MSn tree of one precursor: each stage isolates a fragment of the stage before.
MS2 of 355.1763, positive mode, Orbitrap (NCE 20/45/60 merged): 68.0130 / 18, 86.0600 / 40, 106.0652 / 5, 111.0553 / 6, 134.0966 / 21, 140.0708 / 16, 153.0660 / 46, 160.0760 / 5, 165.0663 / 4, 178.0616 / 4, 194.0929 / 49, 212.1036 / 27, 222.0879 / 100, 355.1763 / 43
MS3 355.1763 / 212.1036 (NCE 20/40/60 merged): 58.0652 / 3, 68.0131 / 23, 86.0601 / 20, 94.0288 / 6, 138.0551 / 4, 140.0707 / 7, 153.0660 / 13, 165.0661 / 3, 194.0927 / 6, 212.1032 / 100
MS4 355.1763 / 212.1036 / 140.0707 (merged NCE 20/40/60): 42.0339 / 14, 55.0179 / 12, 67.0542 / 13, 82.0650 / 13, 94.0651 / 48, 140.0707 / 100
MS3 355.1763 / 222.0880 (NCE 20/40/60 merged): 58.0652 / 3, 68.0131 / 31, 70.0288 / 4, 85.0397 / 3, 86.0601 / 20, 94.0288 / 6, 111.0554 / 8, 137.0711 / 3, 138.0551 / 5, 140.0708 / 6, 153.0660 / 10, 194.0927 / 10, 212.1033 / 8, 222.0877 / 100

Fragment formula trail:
C19H23N4O3+, minus C9H11N gives C10H12N3O3+
Precursor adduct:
[M+H]+
Formula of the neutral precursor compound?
C19H22N4O3
Connectivity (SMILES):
CC1Cc2ccccc2N1C(=O)Cc1nc(=O)cc(N2CCOCC2)[nH]1
